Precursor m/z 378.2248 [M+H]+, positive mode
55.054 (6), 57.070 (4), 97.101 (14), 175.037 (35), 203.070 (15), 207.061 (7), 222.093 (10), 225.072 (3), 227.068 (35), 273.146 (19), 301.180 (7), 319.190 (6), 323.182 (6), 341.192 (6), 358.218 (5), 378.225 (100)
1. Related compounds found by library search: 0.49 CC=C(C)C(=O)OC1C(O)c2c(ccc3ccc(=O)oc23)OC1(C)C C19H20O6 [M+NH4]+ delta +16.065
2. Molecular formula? C19H30F3NO3
3. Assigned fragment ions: 273.146 C15H20F3O+; 227.068 C12H10F3O+; 203.070 C12H11O3+; 175.037 C8H6F3O+; 97.101 C7H13+
4. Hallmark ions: 57.070 = butyl cation
5. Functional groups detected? alcohol, primary amine, benzene ring, trifluoromethyl
6. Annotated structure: CCCCCCCOc1ccc(CCC(N)(CO)CO)cc1C(F)(F)F
7. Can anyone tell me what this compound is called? Amiselimod
8. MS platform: Orbitrap ID-X
9. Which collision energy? 20% (normalized)
